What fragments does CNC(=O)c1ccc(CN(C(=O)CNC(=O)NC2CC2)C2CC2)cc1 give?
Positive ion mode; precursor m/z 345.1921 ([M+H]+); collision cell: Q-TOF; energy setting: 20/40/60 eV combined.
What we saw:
strong (>30%): 120.081 [C8H10N+] 148.076 [C9H10NO+] 205.134 [C12H17N2O+] 262.156 [C14H20N3O2+]
medium (5-30%): 118.042 141.066 [C6H9N2O2+] 177.103 [C10H13N2O+] 288.134 [C15H18N3O3+]
Collision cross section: 176.2
